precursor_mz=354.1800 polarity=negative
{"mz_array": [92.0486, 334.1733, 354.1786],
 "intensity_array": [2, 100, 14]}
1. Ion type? [M-H]-
2. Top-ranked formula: C18H24F3N3O
3. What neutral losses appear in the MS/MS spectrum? FH (hydrogen fluoride) to 334.1733
4. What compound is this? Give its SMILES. O=C(NC1CCN(c2ccccc2)CC1)N1CCCC(C(F)(F)F)C1
5. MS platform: Bruker timsTOF Pro 2
6. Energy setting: 20 eV
7. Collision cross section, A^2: 187.0
